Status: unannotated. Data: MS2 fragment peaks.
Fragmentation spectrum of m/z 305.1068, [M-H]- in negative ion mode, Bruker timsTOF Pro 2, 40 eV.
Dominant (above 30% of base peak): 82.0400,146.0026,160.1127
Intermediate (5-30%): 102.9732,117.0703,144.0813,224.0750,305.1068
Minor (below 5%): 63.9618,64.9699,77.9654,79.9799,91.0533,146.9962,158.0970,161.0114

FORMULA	C14H18N4O2S
SMILES	Cn1nncc1S(=O)(=O)NC1C(c2ccccc2)C1(C)C
